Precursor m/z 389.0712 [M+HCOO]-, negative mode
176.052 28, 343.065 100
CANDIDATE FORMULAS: C19H12N4OS (-0.5 ppm), C18H14ClFN2O2 (+0.6 ppm), C18H16O5S (+3.3 ppm), C7H17Cl2F3N6O2 (-3.5 ppm), C10H21ClN4O3S2 (-4.0 ppm); 55 CHNOPSFCl formulas within 5 ppm
FORMULA: C18H14ClFN2O2
NEUTRAL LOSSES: CH2O2 (formic acid from the adduct) to 343.065
SMILES: Cc1c(Cl)cccc1NC(=O)Cc1cc(-c2ccc(F)cc2)on1
INSTRUMENT: Orbitrap ID-X
COLLISION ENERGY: NCE 20
